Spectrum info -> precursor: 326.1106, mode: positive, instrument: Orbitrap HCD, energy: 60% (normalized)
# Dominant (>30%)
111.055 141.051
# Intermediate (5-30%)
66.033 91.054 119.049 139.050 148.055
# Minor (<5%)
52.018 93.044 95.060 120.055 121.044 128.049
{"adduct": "[M+H]+", "neutral_mass": "325.1038", "formula": "C15H14F3N3O2", "groups": "amide, alcohol, benzene ring, trifluoromethyl", "smiles": "Cc1cnc(C(=O)NC(CO)c2ccccc2C(F)(F)F)cn1"}
